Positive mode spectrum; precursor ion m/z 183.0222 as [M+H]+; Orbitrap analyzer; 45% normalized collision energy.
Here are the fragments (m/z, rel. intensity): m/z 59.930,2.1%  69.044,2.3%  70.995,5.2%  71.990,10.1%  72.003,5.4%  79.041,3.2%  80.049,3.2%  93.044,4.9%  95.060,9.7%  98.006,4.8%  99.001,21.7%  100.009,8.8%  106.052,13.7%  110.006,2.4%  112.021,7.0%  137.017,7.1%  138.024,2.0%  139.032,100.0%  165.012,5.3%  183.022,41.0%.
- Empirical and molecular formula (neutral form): C7H6N2O2S
- Substructures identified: carboxylic acid, imidazole, thiazole
- Connectivity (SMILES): C(=O)(O)c1cnc2scc(C)n12
